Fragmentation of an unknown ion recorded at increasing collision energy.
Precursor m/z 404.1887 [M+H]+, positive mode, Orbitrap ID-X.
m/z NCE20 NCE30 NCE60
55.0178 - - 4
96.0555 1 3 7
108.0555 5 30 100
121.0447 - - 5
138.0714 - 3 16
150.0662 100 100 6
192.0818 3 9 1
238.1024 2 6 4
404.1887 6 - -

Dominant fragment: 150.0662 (C7H8N3O+) at low energy, 108.0555 (C5H6N3+) at high energy.
FORMULA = C23H22FN5O
SMILES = c1[nH]c2ccccc2c1C(CNC(=O)CCNc1ncccn1)c1ccc(F)cc1
